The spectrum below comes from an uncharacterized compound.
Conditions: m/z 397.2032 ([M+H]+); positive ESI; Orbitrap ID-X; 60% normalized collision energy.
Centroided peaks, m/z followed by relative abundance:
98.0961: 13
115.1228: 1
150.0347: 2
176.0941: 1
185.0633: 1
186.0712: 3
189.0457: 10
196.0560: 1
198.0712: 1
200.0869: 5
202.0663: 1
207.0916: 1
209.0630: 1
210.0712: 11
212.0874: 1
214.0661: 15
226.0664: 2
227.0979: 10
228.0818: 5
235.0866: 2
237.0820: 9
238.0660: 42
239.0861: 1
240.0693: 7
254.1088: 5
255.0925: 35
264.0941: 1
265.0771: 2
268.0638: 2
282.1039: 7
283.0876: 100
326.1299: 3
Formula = C22H25FN4O2
Smiles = Cc1[nH]c(C=C2C(=O)Nc3ccc(F)cc32)c(C)c1C(=O)NCCN1CCCC1
Name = Toceranib
